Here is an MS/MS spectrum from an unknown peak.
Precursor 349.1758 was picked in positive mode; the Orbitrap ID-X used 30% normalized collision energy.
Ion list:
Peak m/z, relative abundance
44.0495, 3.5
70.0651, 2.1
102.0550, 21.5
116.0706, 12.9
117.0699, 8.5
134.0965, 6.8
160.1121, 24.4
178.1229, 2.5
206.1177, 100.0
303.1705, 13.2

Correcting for [M+H]+, the parent compound comes out at 349.1758 - 1.0073 = 348.1685 Da.
At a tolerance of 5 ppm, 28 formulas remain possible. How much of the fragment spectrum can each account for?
C18H24N2O5 0.0 ppm, 100%
C9H26FN6O5P -0.3 ppm, 92%
C16H26F2N2O2S +0.6 ppm, 100%
C12H25N6O4P +3.0 ppm, 93%
C11H21FN8O4 +4.4 ppm, 93%
Result: C18H24N2O5 (0.0 ppm, RDBE 8). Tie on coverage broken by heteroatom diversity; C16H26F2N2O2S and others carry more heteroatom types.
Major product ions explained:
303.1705 C17H23N2O3+, loss of formic acid (or H2O + CO) (CH2O2)
206.1177 C12H16NO2+, loss of C6H9NO3
160.1121 C11H14N+, loss of C7H11NO5
116.0706 C5H10NO2+, loss of C13H15NO3
102.0550 C4H8NO2+, loss of C14H17NO3
Substructure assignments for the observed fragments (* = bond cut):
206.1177 *C(C)NC(CCc1ccccc1)C(=O)O
160.1121 *C(C)NC(*)CCc1ccccc1
116.0706 *N1CCCC1C(=O)O
Compound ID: Enalaprilat; molecular formula C18H24N2O5; SMILES CC(NC(CCc1ccccc1)C(=O)O)C(=O)N1CCCC1C(=O)O
Class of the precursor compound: Amino acids, peptides, and analogues
